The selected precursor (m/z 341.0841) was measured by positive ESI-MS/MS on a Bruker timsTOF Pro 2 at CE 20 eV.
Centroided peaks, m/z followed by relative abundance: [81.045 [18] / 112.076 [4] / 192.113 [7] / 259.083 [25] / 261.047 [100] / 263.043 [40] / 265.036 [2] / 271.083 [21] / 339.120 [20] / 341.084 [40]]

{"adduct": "[M+H]+", "formula": "C14H17ClN4O2S", "smiles": "O=S(=O)(c1cccc(Cl)c1)N1CCN(Cc2cnc[nH]2)CC1"}
